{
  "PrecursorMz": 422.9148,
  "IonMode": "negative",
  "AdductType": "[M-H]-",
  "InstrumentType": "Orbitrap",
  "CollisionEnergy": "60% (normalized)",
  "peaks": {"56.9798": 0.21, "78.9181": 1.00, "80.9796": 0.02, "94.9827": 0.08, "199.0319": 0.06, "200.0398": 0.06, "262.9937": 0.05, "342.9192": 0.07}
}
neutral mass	423.9221
precursor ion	C12H12BrN2O4S3-
formula	C12H13BrN2O4S3
rdbe	7
groups	aniline nitrogen; sulfonamide; benzene ring; thiophene; aryl bromide
smiles	CN(c1cccc(NS(=O)(=O)c2ccc(Br)s2)c1)S(C)(=O)=O
name	5-bromo-N-{3-[methyl(methylsulfonyl)amino]phenyl}-2-thiophenesulfonamide
